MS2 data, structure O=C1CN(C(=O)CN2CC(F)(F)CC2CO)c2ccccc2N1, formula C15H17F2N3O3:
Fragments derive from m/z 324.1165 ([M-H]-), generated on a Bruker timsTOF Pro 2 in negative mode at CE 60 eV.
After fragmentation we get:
102.035, 5 [C7H4N-]
117.046, 100 [C4H6FN2O-]
129.046, 3 [C8H5N2-]
132.033, 4 [C7H4N2O-]
133.041, 9 [C7H5N2O-]
145.041, 31 [C8H5N2O-]
147.057, 6
CCS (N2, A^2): 166.5
